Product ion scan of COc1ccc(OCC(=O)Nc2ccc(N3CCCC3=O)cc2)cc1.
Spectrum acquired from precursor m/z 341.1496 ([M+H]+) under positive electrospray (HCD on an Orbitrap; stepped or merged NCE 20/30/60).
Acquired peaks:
69.033 (84, C4H5O+), 95.049 (65, C6H7O+), 105.057 (84, C7H7N+), 106.065 (44, C7H8N+), 109.064 (130, C7H9O+), 120.080 (64, C8H10N+), 121.076 (54, C7H9N2+), 125.059 (51, C7H9O2+), 133.052 (301, C8H7NO+), 135.055 (44, C7H7N2O+), 137.059 (391, C8H9O2+), 161.071 (54, C9H9N2O+), 163.086 (67, C9H11N2O+), 174.091 (408, C11H12NO+), 176.094 (87, C10H12N2O+), 177.102 (391, C10H13N2O+), 189.102 (538, C11H13N2O+), 217.097 (736, C12H13N2O2+), 218.105 (713, C12H14N2O2+), 341.149 (999, C19H21N2O4+)
